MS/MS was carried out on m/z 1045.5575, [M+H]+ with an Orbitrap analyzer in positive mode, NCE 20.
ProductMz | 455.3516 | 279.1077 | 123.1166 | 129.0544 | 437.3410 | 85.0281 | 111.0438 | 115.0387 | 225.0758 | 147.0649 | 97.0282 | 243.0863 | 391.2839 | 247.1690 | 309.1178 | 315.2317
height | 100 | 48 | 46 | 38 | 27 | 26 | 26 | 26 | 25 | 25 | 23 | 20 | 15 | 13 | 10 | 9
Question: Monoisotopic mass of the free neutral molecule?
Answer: 1044.5505
Question: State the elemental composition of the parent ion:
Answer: C52H85O21+
Question: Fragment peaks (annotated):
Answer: 455.3516 C30H47O3+, 437.3410 C30H45O2+, 279.1077 C11H19O8+, 147.0649 C6H11O4+, 129.0544 C6H9O3+, 115.0387 C5H7O3+, 111.0438 C6H7O2+, 85.0281 C4H5O2+
Question: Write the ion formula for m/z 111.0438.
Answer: C6H7O2+
Question: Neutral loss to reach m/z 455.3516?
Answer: C22H38O18
Question: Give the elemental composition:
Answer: C52H84O21
Question: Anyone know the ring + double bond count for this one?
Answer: 11
Question: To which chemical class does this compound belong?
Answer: Lipids and lipid-like molecules > Prenol lipids
Question: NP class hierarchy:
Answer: Terpenoids / Triterpenoids / Dammarane and Protostane triterpenoids
Question: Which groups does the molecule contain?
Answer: alcohol; glycoside; steroid-type tetracycle
Question: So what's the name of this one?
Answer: Jujuboside B
Question: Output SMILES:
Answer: CC(C)=CC1CC(C)(O)C2C3CCC4C5(C)CCC(OC6OCC(O)C(OC7OC(CO)C(O)C(O)C7OC7OCC(O)C(O)C7O)C6OC6OC(C)C(O)C(O)C6O)C(C)(C)C5CCC4(C)C34COC2(C4)O1
